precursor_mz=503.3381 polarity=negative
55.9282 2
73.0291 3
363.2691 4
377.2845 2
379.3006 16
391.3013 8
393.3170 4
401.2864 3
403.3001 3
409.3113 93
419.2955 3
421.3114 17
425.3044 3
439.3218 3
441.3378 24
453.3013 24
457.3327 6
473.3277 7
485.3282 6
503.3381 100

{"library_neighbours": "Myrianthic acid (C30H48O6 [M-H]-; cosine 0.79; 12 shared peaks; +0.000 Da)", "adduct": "[M-H]-", "formula": "C30H48O6", "fragments": "453.3013 C29H41O4-, 441.3378 C29H45O3-, 421.3114 C29H41O2-, 409.3113 C28H41O2-, 379.3006 C27H39O-", "rdbe": "7", "class": "Prenol lipids / Triterpenoids", "np_class": "Terpenoids; Triterpenoids", "smiles": "CC1(C)CCC2(C(=O)O)CCC3(C)C(=CCC4C5(C)CC(O)C(O)C(C)(CO)C5CCC43C)C2C1O", "name": "arjungenin", "reported_from": "Vochysia divergens, Terminalia engleri, Terminalia chebula, Terminalia arjuna and 9 more", "instrument": "Orbitrap ID-X, MSn scans merged into one pseudo-MS2", "collision_energy": "merged NCE 20/40/45/60"}
